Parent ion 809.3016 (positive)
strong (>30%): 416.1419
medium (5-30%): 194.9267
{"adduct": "[2M+Na]+", "formula": "C18H24ClN5O3", "instrument": "Bruker timsTOF Pro 2", "collision_energy": "20 eV", "ccs": "277.8"}
